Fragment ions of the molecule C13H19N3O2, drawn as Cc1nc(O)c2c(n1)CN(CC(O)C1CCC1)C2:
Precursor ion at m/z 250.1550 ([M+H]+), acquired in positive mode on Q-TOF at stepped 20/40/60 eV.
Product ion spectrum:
> 30 %: 250.155	232.145	164.082	137.071	109.077. 5–30 %: 107.061	96.045	123.056	154.098.
Collision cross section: 162.4
